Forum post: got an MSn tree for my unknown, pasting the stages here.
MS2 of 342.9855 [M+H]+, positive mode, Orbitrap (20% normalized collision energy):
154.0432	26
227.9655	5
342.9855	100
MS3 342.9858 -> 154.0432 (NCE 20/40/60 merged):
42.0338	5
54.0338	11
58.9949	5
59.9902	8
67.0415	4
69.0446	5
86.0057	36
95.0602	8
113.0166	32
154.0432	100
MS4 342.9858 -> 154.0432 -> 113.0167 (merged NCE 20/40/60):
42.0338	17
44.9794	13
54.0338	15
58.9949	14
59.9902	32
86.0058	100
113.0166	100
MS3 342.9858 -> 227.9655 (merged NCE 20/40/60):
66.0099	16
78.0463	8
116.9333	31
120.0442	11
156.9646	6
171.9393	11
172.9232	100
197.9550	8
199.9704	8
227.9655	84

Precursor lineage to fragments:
C11H12BrN4O2S+ -(C5H4BrNO2)-> C6H8N3S+ -(C2H3N)-> C4H5N2S+
C11H12BrN4O2S+ -(C3H5N3S)-> C8H7BrNO2+
1. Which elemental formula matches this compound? C11H11BrN4O2S
2. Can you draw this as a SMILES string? Cc1nnc(N2CC(NC(=O)c3ccc(Br)o3)C2)s1
